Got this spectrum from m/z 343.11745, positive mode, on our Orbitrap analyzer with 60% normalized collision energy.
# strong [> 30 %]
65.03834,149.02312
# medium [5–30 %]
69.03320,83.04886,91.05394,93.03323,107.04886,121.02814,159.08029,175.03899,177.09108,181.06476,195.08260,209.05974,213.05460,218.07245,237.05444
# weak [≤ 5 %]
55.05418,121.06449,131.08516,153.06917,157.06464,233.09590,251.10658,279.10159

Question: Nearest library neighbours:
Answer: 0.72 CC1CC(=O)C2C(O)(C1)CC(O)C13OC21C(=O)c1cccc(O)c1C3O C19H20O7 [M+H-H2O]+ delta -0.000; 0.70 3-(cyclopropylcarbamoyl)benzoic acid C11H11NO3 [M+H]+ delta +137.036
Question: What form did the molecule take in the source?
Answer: [M+H]+
Question: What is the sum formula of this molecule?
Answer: C19H18O6
Question: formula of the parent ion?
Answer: C19H19O6+
Question: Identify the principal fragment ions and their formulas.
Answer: 149.02312 C8H5O3+; 107.04886 C7H7O+; 65.03834 C5H5+
